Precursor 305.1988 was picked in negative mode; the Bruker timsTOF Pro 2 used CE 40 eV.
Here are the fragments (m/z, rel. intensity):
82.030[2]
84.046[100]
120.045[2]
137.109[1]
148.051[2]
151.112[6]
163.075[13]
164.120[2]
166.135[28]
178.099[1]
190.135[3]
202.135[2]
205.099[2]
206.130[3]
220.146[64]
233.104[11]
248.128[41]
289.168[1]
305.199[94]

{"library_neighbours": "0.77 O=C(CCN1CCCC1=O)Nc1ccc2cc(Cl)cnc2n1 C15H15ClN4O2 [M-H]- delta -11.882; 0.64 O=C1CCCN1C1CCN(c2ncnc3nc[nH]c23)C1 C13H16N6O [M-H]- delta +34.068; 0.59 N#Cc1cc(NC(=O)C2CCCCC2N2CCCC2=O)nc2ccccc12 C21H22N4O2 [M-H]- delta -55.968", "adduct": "[M-H]-", "neutral_mass": "306.2056", "formula": "C16H26N4O2", "fragments": "248.128 C12H16N4O2-; 220.146 C12H18N3O-; 84.046 C4H6NO-", "smiles": "Cn1nc(CC(C)(C)C)cc1NC(=O)CCN1CCCC1=O"}
